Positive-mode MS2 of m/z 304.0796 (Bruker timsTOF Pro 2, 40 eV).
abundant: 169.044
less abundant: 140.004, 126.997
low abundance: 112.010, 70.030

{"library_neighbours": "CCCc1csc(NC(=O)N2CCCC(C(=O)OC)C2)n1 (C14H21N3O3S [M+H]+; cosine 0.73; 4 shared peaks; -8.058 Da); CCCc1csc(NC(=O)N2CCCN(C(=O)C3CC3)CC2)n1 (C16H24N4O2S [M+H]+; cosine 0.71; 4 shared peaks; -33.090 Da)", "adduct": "[M+H]+", "formula": "C11H17N3O3S2", "fragments": "169.044 C7H9N2OS+, 140.004 C5H4N2OS+, 126.997 C4H3N2OS+", "rdbe": "5", "smiles": "CCCc1cnc(NC(=O)N2CCS(=O)(=O)CC2)s1", "name": "1,1-dioxo-N-(5-propyl-1,3-thiazol-2-yl)-1lambda6-thiomorpholine-4-carboxamide"}
